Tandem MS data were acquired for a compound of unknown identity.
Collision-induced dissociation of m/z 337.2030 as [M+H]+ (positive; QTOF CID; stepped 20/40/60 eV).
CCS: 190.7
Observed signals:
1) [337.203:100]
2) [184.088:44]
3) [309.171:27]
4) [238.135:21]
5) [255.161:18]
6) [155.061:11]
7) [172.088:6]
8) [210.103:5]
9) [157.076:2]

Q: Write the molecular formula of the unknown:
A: C20H24N4O
Q: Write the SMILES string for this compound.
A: C1CCC1C(=O)NC1CCN(c2ccnc(-c3ccccc3)n2)CC1
